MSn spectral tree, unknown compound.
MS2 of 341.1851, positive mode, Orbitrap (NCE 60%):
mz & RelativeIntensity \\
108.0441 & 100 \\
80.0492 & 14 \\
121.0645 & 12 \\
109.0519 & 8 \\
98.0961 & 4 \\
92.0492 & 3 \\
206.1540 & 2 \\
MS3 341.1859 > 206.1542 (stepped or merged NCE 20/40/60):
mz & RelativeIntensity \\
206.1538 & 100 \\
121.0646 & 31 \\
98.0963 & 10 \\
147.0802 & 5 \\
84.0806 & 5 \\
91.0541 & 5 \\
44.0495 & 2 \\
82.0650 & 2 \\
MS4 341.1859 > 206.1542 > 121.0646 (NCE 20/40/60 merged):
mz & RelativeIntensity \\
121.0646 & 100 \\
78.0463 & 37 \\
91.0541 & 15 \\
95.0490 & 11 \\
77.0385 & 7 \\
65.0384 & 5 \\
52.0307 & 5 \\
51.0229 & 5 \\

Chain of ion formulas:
C20H25N2O3+ -(C7H5NO2)-> C13H20NO+ -(C5H11N)-> C8H9O+
adduct	[M+H]+
formula	C20H24N2O3
smiles	C(=O)(C(O)c1cccnc1)N1CCC(Cc2ccc(OC)cc2)CC1
